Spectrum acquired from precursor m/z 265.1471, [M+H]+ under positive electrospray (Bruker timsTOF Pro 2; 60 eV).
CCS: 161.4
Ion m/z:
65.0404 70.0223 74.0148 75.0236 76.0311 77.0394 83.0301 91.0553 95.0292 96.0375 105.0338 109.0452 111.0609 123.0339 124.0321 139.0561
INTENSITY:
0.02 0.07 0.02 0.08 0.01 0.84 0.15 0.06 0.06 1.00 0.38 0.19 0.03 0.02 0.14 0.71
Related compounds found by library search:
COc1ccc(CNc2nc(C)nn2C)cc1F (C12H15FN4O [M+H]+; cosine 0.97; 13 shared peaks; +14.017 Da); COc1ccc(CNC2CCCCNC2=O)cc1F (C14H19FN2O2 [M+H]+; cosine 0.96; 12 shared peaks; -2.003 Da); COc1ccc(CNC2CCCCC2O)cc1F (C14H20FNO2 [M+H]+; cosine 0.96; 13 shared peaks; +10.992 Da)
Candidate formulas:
C13H20N4S (-4.0 ppm), C13H17FN4O (+4.5 ppm), C10H21FN4OS (-8.3 ppm); 13 CHNOPSFCl formulas within 10 ppm
Molecular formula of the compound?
C13H17FN4O
Which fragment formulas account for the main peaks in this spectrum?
139.0561 C8H8FO+; 105.0338 C7H5O+; 96.0375 C6H5F+
Inferred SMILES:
COc1ccc(CN(C)Cc2cn(C)nn2)cc1F
